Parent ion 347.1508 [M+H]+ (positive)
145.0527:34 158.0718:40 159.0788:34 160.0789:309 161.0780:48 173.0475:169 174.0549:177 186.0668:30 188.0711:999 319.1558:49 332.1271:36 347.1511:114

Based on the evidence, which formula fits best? C20H18N4O2
Annotate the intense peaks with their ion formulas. 332.1271 C19H16N4O2+, 319.1558 C19H19N4O+, 188.0711 C11H10NO2+, 174.0549 C10H8NO2+, 158.0718 C9H8N3+
Moieties: amide; lactam; benzene ring; imidazole
Structure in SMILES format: CC1(C)C(=O)Nc2ccc(C(=O)Nc3ccc(-c4c[nH]cn4)cc3)cc21
Compound: N-[4-(1H-imidazol-4-yl)phenyl]-3,3-dimethyl-2-oxo-2,3-dihydro-1H-indole-5-carboxamide
Which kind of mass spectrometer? Bruker timsTOF Pro 2
Collision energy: 40 eV
Collision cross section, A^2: 205.7
